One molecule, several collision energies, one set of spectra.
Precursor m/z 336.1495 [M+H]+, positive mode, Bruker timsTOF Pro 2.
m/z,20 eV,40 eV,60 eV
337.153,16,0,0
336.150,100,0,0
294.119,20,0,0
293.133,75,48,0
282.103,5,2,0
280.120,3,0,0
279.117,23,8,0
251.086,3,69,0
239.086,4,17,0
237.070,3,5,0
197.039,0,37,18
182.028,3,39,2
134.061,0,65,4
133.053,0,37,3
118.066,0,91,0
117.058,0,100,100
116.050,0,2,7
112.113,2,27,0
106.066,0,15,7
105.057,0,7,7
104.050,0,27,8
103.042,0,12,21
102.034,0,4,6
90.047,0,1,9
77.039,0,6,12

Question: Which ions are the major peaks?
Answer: 112.113 C7H14N+; 77.039 C6H5+
Question: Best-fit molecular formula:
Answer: C15H21N5O2S
Question: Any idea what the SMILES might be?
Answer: CC(C)N(C1CCC1)S(=O)(=O)c1cccc(-c2nnnn2C)c1
